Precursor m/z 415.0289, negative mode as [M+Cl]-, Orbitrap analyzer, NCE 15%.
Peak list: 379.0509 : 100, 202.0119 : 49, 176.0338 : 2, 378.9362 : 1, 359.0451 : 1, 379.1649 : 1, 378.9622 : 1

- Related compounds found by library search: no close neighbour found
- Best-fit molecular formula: C15H10F6N2O3
- Can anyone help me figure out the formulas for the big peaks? 379.0509 C15H9F6N2O3-, 202.0119 C8H3F3NO2-
- Structural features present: phenol, urea, benzene ring, trifluoromethyl
- Deduced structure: c1(C(F)(F)F)ccc(O)c(NC(=O)Nc2cc(C(F)(F)F)ccc2O)c1
